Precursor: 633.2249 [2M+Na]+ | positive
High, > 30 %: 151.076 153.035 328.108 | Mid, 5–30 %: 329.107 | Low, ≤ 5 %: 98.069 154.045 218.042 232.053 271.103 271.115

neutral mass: 305.1176
formula: C15H16FN3O3
precursor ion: C30H32F2N6NaO6+
smiles: COc1ccc(C(=O)N2CCCC2c2noc(C)n2)c(F)c1
instrument: Bruker timsTOF Pro 2
collision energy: 60 eV
ccs: 247.3
